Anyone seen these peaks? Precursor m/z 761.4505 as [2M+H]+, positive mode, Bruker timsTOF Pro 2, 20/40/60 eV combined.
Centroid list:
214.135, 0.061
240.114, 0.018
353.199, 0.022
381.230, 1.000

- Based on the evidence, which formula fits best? C22H28N4O2
- Which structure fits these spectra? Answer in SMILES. O=C(Nc1ccc(-c2ncc3n2CCCC3)cc1)C1(N2CCOCC2)CCC1
